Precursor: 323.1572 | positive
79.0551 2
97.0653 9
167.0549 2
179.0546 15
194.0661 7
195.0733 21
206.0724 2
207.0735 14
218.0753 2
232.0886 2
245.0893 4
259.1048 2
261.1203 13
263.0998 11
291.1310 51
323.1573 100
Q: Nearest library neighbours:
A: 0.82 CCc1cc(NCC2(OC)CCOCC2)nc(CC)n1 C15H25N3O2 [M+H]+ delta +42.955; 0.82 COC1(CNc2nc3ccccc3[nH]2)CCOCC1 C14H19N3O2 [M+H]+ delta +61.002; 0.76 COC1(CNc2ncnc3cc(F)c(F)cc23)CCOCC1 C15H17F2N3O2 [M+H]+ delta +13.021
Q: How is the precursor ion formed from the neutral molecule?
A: [M+H]+
Q: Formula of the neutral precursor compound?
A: C17H20F2N2O2
Q: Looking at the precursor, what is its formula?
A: C17H21F2N2O2+
Q: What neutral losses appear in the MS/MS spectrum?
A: CH4O (methanol) to 291.1310
Q: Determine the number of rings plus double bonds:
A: 8
Q: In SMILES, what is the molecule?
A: c1(NCC2(OC)CCOCC2)cc(C)nc2c(F)c(F)ccc12
Q: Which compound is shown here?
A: 7,8-difluoro-N-[(4-methoxyoxan-4-yl)methyl]-2-methylquinolin-4-amine
Q: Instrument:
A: Bruker timsTOF Pro 2
Q: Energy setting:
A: stepped 20/40/60 eV
Q: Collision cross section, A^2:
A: 176.0
